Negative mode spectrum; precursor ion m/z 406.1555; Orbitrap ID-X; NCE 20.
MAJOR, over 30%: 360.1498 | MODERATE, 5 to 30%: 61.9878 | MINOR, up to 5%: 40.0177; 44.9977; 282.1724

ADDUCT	[M+HCOO]-
FORMULA	C17H23N5O2S
PRECURSOR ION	C18H24N5O4S-
NEUTRAL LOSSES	CH2O2 (formic acid from the adduct) to 360.1498
SMILES	Cc1nc(NC2CCCC2CNS(C)(=O)=O)cc(-c2ccccn2)n1
